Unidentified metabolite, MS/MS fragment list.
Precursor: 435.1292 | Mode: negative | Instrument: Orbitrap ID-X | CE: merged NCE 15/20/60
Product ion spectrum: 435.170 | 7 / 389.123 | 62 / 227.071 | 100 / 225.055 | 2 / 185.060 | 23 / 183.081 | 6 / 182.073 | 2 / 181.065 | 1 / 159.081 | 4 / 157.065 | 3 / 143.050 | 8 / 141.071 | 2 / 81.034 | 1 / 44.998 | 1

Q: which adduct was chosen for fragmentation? [M+HCOO]-. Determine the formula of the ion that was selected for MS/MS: C21H23O10-. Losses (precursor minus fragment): CH2O2 (formic acid from the adduct) to 389.123. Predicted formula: C20H22O8. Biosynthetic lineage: Shikimates and Phenylpropanoids > Stilbenoids > Monomeric stilbenes. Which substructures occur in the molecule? phenol, alcohol, glycoside, benzene ring. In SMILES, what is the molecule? OCC1OC(Oc2cc(O)cc(C=Cc3ccc(O)cc3)c2)C(O)C(O)C1O. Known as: Resveratrol 3-Glucoside.
